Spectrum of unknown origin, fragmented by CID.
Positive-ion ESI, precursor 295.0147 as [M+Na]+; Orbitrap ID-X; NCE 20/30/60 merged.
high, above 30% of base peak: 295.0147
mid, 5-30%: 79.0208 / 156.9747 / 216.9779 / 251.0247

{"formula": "C13H8N2O3S", "smiles": "O=C(O)c1cnc2scc(-c3ccccc3)n2c1=O"}
